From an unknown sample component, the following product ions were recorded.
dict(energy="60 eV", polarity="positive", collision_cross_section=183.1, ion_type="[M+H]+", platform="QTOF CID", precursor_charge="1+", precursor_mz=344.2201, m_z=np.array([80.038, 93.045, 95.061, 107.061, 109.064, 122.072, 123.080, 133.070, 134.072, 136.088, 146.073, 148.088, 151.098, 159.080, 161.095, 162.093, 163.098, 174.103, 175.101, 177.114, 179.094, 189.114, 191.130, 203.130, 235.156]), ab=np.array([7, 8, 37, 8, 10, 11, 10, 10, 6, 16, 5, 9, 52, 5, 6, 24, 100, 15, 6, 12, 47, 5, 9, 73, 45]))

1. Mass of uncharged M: 343.2121
2. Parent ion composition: C17H26N7O+
3. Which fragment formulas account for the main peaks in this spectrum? 235.156 C12H19N4O+; 203.130 C11H15N4+; 179.094 C8H11N4O+; 163.098 C8H11N4+; 151.098 C7H11N4+
4. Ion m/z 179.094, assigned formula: C8H11N4O+
5. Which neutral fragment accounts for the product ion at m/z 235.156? C5H7N3
6. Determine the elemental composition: C17H25N7O
7. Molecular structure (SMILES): COC1CC(CNc2nccc(C)n2)N(c2cc(N(C)C)ncn2)C1
